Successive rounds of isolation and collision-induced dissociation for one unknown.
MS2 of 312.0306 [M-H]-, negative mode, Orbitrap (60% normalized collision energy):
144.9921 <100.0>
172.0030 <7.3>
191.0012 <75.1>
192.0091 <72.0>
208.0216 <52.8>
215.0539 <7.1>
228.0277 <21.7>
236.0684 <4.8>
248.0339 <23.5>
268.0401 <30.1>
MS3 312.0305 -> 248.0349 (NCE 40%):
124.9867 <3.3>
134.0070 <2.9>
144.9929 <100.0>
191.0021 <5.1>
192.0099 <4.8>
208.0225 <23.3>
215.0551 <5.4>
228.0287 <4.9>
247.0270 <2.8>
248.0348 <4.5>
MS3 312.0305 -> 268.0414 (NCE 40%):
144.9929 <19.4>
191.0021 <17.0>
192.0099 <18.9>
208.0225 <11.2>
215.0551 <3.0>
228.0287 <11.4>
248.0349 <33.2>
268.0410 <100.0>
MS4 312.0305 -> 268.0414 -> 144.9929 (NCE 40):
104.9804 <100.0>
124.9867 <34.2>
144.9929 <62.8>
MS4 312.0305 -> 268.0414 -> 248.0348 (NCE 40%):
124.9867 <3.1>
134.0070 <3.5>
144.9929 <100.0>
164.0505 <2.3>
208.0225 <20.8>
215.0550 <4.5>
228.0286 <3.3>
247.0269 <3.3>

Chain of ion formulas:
C14H9F3NO2S- -(CHFO2)-> C13H8F2NS-
C14H9F3NO2S- -(CO2)-> C13H9F3NS- -(FH)-> C13H8F2NS-
formula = C14H10F3NO2S
smiles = OC(=O)c1ccccc1Sc1ccc(C(F)(F)F)cc1N
